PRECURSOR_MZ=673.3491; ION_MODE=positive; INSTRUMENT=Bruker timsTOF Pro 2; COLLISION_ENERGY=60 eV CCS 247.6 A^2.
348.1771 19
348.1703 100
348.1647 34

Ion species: [2M+Na]+
What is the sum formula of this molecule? C19H23N3O2
